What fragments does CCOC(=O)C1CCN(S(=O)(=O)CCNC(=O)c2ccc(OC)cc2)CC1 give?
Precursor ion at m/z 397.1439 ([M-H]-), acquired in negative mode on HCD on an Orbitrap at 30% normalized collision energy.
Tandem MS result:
#1 [63.9618] 4 (O2S-)
#2 [64.9696] 13 (HO2S-)
#3 [108.9957] 7
#4 [150.0551] 13 (C8H8NO2-)
#5 [156.1020] 100 (C8H14NO2-)
#6 [188.0375] 8 (C7H10NO3S-)
#7 [192.0655] 3
#8 [220.0638] 73 (C8H14NO4S-)
